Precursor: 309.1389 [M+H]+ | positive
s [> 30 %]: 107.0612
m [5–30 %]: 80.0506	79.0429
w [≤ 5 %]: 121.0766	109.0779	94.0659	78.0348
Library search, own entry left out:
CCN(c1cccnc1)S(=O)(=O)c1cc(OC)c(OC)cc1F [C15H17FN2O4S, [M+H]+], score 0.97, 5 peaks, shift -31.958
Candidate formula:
C14H20N4O2S
Determine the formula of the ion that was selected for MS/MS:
C14H21N4O2S+
Best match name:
N,1-diethyl-3,5-dimethyl-N-(pyridin-3-yl)-1H-pyrazole-4-sulfonamide
Best-matching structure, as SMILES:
CCN(c1cccnc1)S(=O)(=O)c1c(C)nn(CC)c1C
Instrument:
Bruker timsTOF Pro 2
CE:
60 eV
Collision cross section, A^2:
171.9
